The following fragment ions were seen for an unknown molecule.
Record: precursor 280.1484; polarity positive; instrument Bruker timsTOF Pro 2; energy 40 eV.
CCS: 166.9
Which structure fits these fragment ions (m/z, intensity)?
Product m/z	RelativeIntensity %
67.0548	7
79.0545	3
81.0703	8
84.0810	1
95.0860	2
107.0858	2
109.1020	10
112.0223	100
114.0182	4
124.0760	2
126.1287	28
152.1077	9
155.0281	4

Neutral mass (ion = [M+H]+): 280.1484 - 1.0073 = 279.1411 Da.
Neutral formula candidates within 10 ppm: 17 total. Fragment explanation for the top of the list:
C11H22FN3O2S -2.0 ppm, 94%
C14H21N3OS +2.1 ppm, 95%
C12H26NO2PS -3.8 ppm, 93%
C7H18FN9S +7.6 ppm, 69%
Candidate C14H21N3OS preferred (+2.1 ppm, RDBE 6); candidates such as C11H22FN3O2S achieve the same coverage only with more heteroatom kinds.
With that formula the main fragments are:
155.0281 C6H7N2OS+, loss of C8H15N
152.1077 C9H14NO+, loss of C5H8N2S
126.1287 C8H16N+, loss of C6H6N2OS
112.0223 C5H6NS+, loss of C9H16N2O
109.1020 C8H13+, loss of C6H9N3OS
81.0703 C6H9+, loss of C8H13N3OS
67.0548 C5H7+, loss of C9H15N3OS
Pretty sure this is CC(NC(=O)N1CCC2(CCC2)CC1)c1nccs1 - formula checks out as C14H21N3OS.
Why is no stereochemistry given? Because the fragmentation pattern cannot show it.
